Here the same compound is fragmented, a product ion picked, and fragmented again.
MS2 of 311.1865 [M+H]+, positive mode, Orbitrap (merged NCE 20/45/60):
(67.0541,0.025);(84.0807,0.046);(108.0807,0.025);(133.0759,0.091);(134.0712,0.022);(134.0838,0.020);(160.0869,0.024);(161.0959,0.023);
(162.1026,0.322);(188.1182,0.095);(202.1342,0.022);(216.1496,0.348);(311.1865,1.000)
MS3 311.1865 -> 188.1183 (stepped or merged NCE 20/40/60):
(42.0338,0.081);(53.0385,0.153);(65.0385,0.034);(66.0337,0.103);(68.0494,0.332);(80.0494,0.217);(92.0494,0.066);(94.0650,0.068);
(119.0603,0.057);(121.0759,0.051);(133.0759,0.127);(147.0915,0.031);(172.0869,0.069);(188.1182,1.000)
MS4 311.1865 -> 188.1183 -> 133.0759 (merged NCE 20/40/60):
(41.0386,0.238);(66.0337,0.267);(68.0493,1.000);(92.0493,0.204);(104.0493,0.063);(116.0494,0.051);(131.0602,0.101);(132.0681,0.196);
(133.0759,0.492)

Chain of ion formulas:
C18H23N4O+ -(C7H9NO)-> C11H14N3+ -(C3H5N)-> C8H9N2+
1. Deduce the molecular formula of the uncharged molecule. C18H22N4O
2. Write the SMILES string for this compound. n1c(C)cc(N2CCC(COc3ccccn3)C2)nc1C1CC1
